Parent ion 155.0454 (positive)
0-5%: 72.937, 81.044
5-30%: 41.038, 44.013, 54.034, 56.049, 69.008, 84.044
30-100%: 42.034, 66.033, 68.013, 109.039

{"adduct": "[M+H]+", "neutral_mass": "154.0378", "candidate_formulas": "C6H6N2O3 (+1.8 ppm), C4H8F2N2S (+3.2 ppm)", "formula": "C6H6N2O3", "fragments": "109.039 C5H5N2O+, 81.044 C4H5N2+", "instrument": "Orbitrap ID-X", "collision_energy": "NCE 60%"}
